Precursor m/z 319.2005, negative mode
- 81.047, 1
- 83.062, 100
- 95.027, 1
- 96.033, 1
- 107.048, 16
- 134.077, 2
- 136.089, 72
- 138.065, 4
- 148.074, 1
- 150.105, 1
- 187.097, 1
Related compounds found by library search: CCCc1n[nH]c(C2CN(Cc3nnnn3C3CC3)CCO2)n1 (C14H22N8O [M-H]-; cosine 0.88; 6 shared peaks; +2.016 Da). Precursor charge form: [M-H]-. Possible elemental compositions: C16H27F3N2O (+0.7 ppm), C14H24N8O (+1.5 ppm), C11H25FN8O2 (-2.1 ppm), C12H29N6O2P (-3.7 ppm); 15 CHNOPSFCl formulas within 10 ppm. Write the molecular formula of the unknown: C14H24N8O. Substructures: tertiary amine, morpholine. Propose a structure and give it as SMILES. CCCc1n[nH]c(C2CN(Cc3nnnn3CCC)CCO2)n1. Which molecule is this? 4-[(1-propyl-1H-1,2,3,4-tetrazol-5-yl)methyl]-2-(3-propyl-1H-1,2,4-triazol-5-yl)morpholine. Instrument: Bruker timsTOF Pro 2. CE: 40 eV. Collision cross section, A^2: 175.7.
